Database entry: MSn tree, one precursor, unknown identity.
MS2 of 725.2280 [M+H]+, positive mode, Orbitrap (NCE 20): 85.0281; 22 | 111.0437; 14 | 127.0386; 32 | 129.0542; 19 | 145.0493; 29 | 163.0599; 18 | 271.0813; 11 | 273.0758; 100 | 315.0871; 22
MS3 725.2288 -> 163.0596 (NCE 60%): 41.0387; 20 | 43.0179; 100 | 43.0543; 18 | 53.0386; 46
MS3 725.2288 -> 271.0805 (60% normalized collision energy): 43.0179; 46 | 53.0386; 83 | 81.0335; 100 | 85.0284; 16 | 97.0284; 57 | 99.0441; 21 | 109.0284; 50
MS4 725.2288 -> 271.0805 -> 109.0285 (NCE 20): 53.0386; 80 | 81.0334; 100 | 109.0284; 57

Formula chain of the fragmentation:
C33H41O18+ -(C27H30O13)-> C6H11O5+
C33H41O18+ -(C21H26O11)-> C12H15O7+ -(C6H10O5)-> C6H5O2+
- Give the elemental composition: C33H40O18
- What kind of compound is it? Phenylpropanoids and polyketides > Flavonoids > Flavonoid glycosides
- Biosynthetic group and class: Shikimates and Phenylpropanoids > Flavonoids > Flavanones
- Please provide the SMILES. c1cc(O)ccc1C1CC(=O)c2c(O)cc(OC3OC(COC(=O)CC(C)(O)CC(=O)O)C(O)C(O)C3OC3OC(C)C(O)C(O)C3O)cc2O1
- State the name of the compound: Melitidin
- Biological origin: Citrus reticulata, Citrus deliciosa
